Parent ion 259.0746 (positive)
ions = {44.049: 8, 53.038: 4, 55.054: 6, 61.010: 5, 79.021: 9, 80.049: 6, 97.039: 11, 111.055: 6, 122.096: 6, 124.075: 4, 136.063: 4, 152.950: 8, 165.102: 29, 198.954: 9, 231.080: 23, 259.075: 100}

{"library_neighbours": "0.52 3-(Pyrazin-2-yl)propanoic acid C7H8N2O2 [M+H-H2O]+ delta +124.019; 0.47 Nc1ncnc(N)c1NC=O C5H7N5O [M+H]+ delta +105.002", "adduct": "[M+H-H2O]+", "neutral_mass": "276.0780", "candidate_formulas": "C10H16N2O5S (-0.4 ppm), C8H18F2N2O2S2 (+0.4 ppm), C8H18FO7P (+1.7 ppm), C11H9FN6O2 (+2.8 ppm); 20 CHNOPSFCl formulas within 5 ppm", "formula": "C10H16N2O5S", "fragments": "231.080 C9H15N2O3S+; 165.102 C9H13N2O+; 122.096 C8H12N+; 111.055 C5H7N2O+; 97.039 C4H5N2O+; 79.021 C2H7OS+; 55.054 C4H7+; 44.049 C2H6N+", "neutral_losses": "CO (carbon monoxide) to 231.080", "class": "Biotin and derivatives", "groups": "carboxylic acid; sulfone; urea", "name": "Biotin sulfone", "smiles": "O=C(O)CCCCC1C2NC(=O)NC2CS1(=O)=O", "instrument": "Orbitrap ID-X, MSn scans merged into one pseudo-MS2", "collision_energy": "NCE 20/40/45/60 merged"}
